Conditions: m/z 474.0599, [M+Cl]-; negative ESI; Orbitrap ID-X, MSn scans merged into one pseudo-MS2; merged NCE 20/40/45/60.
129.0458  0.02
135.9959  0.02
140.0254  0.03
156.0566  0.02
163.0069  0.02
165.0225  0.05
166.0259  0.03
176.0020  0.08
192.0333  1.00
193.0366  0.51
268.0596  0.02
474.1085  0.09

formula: C19H23BrFN3O3
groups: amide, lactam, benzene ring, piperidine, aryl fluoride, aryl bromide
smiles: CC1CCNC(=O)C1NC(=O)C1CCCCN1C(=O)c1ccc(Br)c(F)c1
